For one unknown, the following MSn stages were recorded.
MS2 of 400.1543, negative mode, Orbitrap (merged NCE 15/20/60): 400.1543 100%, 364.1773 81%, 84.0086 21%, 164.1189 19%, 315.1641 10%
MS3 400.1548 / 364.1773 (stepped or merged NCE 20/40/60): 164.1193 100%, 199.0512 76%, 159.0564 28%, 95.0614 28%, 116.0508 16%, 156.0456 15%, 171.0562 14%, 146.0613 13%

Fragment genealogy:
C20H23ClN5O2-, minus ClH gives C20H22N5O2-
1. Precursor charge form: [M+Cl]-
2. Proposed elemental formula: C20H23N5O2
3. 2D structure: n1(CC(=O)N2CCCC(c3cc(C)[nH]n3)C2)cc(C(N)=O)c2ccccc21
